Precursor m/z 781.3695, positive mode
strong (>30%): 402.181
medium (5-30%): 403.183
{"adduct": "[2M+Na]+", "neutral_mass": "379.1896", "formula": "C22H25N3O3", "instrument": "Bruker timsTOF Pro 2", "collision_energy": "20 eV", "ccs": "276.3"}
